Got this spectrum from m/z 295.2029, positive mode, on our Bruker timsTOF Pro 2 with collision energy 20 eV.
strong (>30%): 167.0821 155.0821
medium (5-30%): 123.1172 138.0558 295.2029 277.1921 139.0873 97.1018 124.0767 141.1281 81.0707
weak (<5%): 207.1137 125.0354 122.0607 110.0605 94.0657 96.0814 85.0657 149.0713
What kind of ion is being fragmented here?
[M+H]+
Formula:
C16H26N2O3
Structure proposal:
CC(C)c1cc(C(=O)NCC2CCOC2C(C)(C)C)no1
